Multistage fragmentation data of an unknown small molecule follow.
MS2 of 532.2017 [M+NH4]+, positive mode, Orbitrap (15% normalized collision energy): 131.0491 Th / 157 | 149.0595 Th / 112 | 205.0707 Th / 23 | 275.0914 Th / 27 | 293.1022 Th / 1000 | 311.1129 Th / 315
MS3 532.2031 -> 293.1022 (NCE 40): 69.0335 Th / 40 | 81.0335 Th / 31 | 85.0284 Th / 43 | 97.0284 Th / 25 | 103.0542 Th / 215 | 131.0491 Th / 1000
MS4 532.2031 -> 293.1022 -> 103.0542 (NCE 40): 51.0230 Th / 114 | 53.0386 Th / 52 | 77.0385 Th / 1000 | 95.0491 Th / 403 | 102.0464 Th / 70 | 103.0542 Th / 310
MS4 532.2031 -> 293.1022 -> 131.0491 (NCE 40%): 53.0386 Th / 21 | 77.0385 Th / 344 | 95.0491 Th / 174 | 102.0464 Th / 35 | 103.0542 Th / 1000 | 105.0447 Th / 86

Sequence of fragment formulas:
C23H34NO13+ -(C8H17NO7)-> C15H17O6+ -(C7H10O6)-> C8H7+
C23H34NO13+ -(C8H17NO7)-> C15H17O6+ -(C6H10O5)-> C9H7O+
- Which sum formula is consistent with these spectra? C23H30O13
- What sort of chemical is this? Cinnamic acid esters
- Output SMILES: C(C)(=O)OC1C(CO)OC(CO)(OC2OC(COC(=O)C=Cc3ccccc3)C(O)C(O)C2O)C1O
